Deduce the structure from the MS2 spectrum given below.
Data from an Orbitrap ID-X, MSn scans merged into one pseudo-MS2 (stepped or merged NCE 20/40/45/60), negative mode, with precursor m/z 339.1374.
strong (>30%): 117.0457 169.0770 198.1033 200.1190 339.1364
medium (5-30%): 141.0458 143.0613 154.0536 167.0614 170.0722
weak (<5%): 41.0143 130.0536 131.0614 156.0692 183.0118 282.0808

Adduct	[M-H]-
Fragments	200.1190 C12H14N3-, 198.1033 C12H12N3-, 169.0770 C11H9N2-
Formula	C19H21ClN4
Rdbe	11
Name	Liproxstatin-1
Smiles	Clc1cccc(CN=C2Nc3ccccc3NC23CCNCC3)c1
